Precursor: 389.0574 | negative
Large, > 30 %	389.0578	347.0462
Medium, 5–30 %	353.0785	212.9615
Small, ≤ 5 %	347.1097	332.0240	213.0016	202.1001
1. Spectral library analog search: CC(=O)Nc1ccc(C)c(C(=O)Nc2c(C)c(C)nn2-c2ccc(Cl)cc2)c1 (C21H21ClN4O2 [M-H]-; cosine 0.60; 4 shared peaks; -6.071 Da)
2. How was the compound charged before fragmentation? [M-H]-
3. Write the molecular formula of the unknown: C18H16Cl2N4O2
4. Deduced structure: CC(=O)N(C)c1ccccc1NCc1nnc(-c2ccc(Cl)cc2Cl)o1
5. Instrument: Bruker timsTOF Pro 2
6. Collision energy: 20 eV
7. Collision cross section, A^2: 193.6
